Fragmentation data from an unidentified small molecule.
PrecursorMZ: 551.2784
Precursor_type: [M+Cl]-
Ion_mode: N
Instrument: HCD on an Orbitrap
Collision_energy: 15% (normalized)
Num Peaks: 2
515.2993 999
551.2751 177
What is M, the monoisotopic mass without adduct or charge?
516.3087
Main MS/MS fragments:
515.2993 C30H43O7-
What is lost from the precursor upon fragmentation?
ClH (hydrogen chloride) to 515.2993
What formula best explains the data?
C30H44O7
Ontology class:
Triterpenoids
Chemical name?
Ganoderic acid A
Q: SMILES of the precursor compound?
CC(CC(=O)CC(C)C1CC(O)C2(C)C3=C(C(=O)CC12C)C1(C)CCC(=O)C(C)(C)C1CC3O)C(=O)O
Which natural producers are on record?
Ganoderma lucidum, Ganoderma sinense
